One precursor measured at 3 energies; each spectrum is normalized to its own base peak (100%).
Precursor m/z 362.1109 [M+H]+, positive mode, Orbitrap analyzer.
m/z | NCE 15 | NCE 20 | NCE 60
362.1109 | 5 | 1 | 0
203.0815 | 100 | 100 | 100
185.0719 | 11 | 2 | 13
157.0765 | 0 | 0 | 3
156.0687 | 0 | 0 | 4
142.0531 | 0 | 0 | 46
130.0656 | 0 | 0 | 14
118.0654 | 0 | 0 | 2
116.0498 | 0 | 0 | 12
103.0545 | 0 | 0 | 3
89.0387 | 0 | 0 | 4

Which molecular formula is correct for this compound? C18H14F3N3O2
Molecular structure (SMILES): c1(C)cc(C(=O)Nc2ccc(OC(F)F)c(F)c2)nn1-c1ccccc1
